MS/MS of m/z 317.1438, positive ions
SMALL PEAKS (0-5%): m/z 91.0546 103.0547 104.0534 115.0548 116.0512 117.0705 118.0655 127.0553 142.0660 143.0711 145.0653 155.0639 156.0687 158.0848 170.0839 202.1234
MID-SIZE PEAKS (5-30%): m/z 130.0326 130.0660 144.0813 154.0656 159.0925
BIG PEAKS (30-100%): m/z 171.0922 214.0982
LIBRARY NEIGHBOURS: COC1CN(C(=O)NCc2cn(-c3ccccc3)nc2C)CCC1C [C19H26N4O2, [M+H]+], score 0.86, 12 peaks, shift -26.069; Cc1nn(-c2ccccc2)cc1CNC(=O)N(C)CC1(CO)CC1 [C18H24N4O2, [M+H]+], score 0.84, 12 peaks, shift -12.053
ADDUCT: [M+H]+
FORMULA: C16H20N4OS
PRECURSOR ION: C16H21N4OS+
FRAGMENTS: 214.0982 C12H12N3O+; 171.0922 C11H11N2+; 159.0925 C10H11N2+; 154.0656 C11H8N+; 130.0326 C5H8NOS+
SMILES: Cn1cc(CNC(=O)N2CCSCC2)c(-c2ccccc2)n1
INSTRUMENT: Bruker timsTOF Pro 2
COLLISION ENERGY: 40 eV
CCS: 179.8
